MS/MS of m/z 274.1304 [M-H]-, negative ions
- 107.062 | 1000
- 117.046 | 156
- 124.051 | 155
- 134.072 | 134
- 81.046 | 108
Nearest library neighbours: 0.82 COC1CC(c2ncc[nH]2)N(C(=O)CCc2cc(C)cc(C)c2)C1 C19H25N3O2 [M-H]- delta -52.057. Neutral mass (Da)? 275.1382. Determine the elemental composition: C13H17N5O2. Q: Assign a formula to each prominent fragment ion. 134.072 C7H8N3-; 124.051 C5H6N3O-; 117.046 C7H5N2-; 107.062 C6H7N2-; 81.046 C4H5N2-. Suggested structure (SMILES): O=C(c1c[nH]c(C)n1)N1CC(OC)CC1c1ncc[nH]1. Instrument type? Bruker timsTOF Pro 2. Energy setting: 40 eV. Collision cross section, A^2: 163.5.
